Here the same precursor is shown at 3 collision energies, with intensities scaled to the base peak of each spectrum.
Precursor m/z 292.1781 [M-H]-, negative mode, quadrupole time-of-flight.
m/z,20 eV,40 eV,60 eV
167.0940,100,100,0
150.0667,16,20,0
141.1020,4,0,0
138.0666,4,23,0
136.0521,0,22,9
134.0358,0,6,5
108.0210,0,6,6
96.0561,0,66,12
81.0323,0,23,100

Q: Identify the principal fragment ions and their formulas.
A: 167.0940 C7H11N4O-; 150.0667 C7H8N3O-; 138.0666 C6H8N3O-; 136.0521 C6H6N3O-; 96.0561 C4H6N3-
Q: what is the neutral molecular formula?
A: C14H23N5O2
Q: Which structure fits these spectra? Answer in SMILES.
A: n1c(NC(=O)CCNC(=O)NC2CCCCC2)ccn1C
